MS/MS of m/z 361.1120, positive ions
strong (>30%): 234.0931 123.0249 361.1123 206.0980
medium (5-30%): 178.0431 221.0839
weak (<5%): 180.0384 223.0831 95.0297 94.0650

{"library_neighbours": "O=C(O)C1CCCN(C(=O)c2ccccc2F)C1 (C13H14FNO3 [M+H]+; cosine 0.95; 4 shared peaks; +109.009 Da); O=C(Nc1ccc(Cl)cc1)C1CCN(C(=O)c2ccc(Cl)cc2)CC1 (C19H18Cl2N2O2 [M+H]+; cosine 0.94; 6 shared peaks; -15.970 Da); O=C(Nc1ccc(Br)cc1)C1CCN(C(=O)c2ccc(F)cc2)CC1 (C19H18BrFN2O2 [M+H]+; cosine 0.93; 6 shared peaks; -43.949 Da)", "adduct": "[M+H]+", "formula": "C19H18ClFN2O2", "fragments": "234.0931 C13H13FNO2+, 221.0839 C12H14ClN2+, 206.0980 C12H13FNO+, 123.0249 C7H4FO+", "smiles": "O=C(Nc1ccc(Cl)cc1)C1CCN(C(=O)c2ccc(F)cc2)CC1", "name": "N-(4-chlorophenyl)-1-(4-fluorobenzoyl)piperidine-4-carboxamide", "instrument": "Bruker timsTOF Pro 2", "collision_energy": "20 eV", "ccs": "188.8"}
